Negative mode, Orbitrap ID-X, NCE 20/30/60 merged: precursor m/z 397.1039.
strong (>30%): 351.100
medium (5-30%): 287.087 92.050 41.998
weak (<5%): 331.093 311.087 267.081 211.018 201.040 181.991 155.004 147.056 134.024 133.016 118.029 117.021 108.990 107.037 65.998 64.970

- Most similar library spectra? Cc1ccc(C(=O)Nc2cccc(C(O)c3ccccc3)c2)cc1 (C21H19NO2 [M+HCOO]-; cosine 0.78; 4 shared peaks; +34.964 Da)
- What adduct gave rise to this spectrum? [M+HCOO]-
- Determine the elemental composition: C14H19F3N2O3S
- Fragmentation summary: 351.100 C14H18F3N2O3S-, 287.087 C12H16FN2O3S-, 267.081 C12H15N2O3S-, 181.991 C7H4NO3S-, 92.050 C6H6N-, 41.998 CNO-
- Can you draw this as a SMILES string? CCCCN(C)S(=O)(=O)c1ccc(NC(=O)CC(F)(F)F)cc1
